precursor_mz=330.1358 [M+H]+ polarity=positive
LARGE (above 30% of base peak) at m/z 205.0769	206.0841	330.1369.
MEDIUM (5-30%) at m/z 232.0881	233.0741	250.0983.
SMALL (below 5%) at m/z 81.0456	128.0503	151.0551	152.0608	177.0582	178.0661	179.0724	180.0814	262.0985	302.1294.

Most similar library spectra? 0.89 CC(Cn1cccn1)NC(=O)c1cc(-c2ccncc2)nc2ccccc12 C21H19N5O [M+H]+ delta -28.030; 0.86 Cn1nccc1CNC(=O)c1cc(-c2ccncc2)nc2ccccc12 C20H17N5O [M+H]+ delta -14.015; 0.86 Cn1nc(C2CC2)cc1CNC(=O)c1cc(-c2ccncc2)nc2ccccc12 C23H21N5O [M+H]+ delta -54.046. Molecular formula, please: C19H15N5O. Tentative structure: O=C(NCc1cc[nH]n1)c1cc(-c2ccncc2)nc2ccccc12. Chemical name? N-[(1H-pyrazol-3-yl)methyl]-2-(pyridin-4-yl)quinoline-4-carboxamide. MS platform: Bruker timsTOF Pro 2. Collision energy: stepped 20/40/60 eV. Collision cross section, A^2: 188.7.
